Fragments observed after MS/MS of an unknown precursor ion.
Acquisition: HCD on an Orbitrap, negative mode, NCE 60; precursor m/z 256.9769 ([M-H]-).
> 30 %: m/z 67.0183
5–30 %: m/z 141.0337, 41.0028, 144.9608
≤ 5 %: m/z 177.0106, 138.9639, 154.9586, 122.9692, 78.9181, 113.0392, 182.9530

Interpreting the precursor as [M-H]- gives M = 256.9769 + 1.0073, i.e. 257.9842 Da.
Formula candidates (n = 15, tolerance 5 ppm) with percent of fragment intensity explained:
C5H9Cl2N4O2P +0.6 ppm, 82%
C6H6F3N2O2PS +0.8 ppm, 80%
C10H8ClO4P -2.7 ppm, 91%
C11H8Cl2O3 -3.4 ppm, 91%
Result: C11H8Cl2O3 (-3.4 ppm, RDBE 7). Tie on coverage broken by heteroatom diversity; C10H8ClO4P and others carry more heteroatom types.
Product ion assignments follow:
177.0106 C10H6ClO-, loss of CHClO2
144.9608 C6H3Cl2-, loss of C5H4O3
141.0337 C10H5O-, loss of CH2Cl2O2
67.0183 C4H3O-, loss of C7H4Cl2O2
41.0028 C2HO-, loss of C9H6Cl2O2
Annotation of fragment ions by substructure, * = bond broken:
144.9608 *c1ccc(Cl)c(Cl)c1
All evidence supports C11H8Cl2O3 with the connectivity O=C(O)C1CC1C(=O)c1ccc(Cl)c(Cl)c1.
